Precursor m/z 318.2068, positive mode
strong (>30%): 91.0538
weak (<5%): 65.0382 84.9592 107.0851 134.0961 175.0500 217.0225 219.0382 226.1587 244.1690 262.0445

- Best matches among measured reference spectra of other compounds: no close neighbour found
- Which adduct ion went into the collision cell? [M+H]+
- Predicted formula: C19H27NO3
- Annotate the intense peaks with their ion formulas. 244.1690 C16H22NO+, 226.1587 C16H20N+, 91.0538 C7H7+
- Characteristic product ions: 91.0538 = benzyl/tropylium
- What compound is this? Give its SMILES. CCOC(=O)C12CCC(O)CC1CCN(Cc1ccccc1)C2
- Instrument: Orbitrap ID-X
- CE: 60% (normalized)
